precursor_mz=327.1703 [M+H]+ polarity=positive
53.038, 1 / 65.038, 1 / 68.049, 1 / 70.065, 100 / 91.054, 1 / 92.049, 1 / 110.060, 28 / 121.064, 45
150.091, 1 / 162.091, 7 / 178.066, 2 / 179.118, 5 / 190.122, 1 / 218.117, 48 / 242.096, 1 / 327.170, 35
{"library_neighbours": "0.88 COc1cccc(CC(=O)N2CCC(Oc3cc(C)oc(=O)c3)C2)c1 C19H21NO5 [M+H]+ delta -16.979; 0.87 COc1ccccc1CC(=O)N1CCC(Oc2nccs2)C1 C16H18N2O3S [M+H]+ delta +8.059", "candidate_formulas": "C19H22N2O3 (-0.1 ppm), C14H25F3N2OS (-2.9 ppm), C14H22F4N2O2 (+3.9 ppm); 18 CHNOPSFCl formulas within 5 ppm", "formula": "C19H22N2O3", "fragments": "218.117 C13H16NO2+; 179.118 C10H15N2O+; 162.091 C10H12NO+; 121.064 C8H9O+; 110.060 C6H8NO+; 70.065 C4H8N+", "smiles": "COc1ccc(CC(=O)N2CCC(Oc3ccc(C)cn3)C2)cc1", "instrument": "Orbitrap ID-X", "collision_energy": "NCE 20/30/60 merged"}
